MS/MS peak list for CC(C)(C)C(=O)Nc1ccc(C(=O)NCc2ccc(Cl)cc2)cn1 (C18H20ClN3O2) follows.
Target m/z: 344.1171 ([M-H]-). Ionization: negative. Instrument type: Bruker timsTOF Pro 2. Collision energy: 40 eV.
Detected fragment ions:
tall (> 30 %): 177.1038 [C10H13N2O-] 344.1183 [C18H19ClN3O2-] | medium (5–30 %): 260.0607 [C13H11ClN3O-] 93.0468 162.0309 [C7H4N3O2-] 120.0321 | short (≤ 5 %): 94.0304 202.0987 [C11H12N3O-] 134.0368 [C6H4N3O-] 251.0713 111.0014 [C6H4Cl-] 138.0106 [C7H5ClN-]
Collision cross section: 197.7
